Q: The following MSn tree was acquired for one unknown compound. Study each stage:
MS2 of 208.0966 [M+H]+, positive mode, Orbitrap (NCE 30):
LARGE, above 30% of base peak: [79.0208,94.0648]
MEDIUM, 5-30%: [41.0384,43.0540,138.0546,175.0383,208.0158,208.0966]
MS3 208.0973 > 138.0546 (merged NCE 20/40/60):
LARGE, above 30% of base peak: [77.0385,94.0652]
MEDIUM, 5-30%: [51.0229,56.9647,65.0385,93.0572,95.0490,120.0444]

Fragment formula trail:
C11H14NO3+ -(C4H6O)-> C7H8NO2+
Which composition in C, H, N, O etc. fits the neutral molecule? C11H13NO3. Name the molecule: 4-(isobutyrylamino)benzoic acid. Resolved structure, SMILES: CC(C)C(=O)Nc1ccc(C(=O)O)cc1.
